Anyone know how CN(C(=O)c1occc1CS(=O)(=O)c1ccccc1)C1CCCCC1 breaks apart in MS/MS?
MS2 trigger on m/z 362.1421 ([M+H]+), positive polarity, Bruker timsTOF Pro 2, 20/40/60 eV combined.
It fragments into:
{"mz": [81.034, 97.011, 97.029, 109.029, 125.006, 138.056, 154.051, 157.066, 185.060, 220.134, 223.043, 249.022, 280.064, 362.143],
 "rel_int": [72, 21, 22, 689, 101, 834, 51, 25, 32, 196, 83, 49, 999, 336],
 "annotation": ["C5H5O+", "C5H5S+", "C5H5O2+", "C6H5O2+", "C6H5OS+", "C7H8NO2+", "", "", "C12H9O2+", "C13H18NO2+", "C11H11O3S+", "C12H9O4S+", "C13H14NO4S+", "C19H24NO4S+"]}
